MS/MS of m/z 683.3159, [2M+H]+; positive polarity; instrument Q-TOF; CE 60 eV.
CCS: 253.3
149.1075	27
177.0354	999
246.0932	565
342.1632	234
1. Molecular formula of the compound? C19H20FN3O2
2. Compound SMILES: n1[nH]c(C)c(C2CCCN2C(=O)c2cc3c(C)ccc(F)c3o2)c1C
